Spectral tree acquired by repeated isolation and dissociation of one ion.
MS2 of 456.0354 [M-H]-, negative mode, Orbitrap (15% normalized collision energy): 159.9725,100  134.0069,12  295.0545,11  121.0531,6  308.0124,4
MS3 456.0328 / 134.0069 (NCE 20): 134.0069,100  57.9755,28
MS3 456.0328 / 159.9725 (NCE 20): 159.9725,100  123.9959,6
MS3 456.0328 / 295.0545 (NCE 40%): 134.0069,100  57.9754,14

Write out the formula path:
C22H16Cl2N3O2S-, minus C15H12Cl2N2O2 gives C7H4NS-
C22H16Cl2N3O2S-, minus C16H12N2O2S gives C6H4Cl2N-
C22H16Cl2N3O2S-, minus C6H5Cl2N gives C16H11N2O2S-
1. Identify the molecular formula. C22H17Cl2N3O2S
2. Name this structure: diflapolin
3. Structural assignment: Cc1cc(OCc2nc3ccccc3s2)ccc1NC(=O)Nc1ccc(Cl)c(Cl)c1
